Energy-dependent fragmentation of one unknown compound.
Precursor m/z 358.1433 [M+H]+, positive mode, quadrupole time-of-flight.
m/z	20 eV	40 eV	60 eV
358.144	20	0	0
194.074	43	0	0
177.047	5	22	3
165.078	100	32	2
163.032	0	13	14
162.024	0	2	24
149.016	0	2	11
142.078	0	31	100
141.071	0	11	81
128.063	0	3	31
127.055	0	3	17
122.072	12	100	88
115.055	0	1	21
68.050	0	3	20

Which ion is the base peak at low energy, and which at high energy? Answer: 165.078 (C7H9N4O+) and 142.078 (C11H10+), respectively.
1. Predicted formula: C18H20ClN5O
2. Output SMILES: O=C(NCc1nc(C2CC2)n[nH]1)N1CC=C(c2cccc(Cl)c2)CC1
